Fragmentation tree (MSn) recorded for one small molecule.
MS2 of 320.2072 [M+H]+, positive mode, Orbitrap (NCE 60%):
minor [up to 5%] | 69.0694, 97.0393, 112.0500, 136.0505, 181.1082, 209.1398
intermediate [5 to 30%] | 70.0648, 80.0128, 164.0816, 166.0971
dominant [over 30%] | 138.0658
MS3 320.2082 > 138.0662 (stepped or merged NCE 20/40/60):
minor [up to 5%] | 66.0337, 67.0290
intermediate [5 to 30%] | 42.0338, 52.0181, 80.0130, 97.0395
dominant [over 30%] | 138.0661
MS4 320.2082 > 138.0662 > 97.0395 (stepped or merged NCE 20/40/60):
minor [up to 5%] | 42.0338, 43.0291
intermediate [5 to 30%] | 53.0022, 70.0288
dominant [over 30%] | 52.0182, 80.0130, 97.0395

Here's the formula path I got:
C16H26N5O2+ -(C10H18N2O)-> C6H8N3O+ -(C2H3N)-> C4H5N2O+
FORMULA: C16H25N5O2
SMILES: CCOc1ccc(N2CCN(C(=O)NC3CCCC3)CC2)nn1
